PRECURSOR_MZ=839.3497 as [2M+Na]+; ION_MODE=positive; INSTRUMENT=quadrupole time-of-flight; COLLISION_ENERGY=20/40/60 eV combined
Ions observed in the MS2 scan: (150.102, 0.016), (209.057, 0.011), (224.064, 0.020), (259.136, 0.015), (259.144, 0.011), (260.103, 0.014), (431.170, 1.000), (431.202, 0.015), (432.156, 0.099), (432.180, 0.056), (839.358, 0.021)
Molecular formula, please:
C22H24N4O4
Groups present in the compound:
amide, methoxy, benzene ring
Q: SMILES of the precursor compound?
COCCN(CC(=O)Nc1cccc(C)c1C)C(=O)c1n[nH]c(=O)c2ccccc12
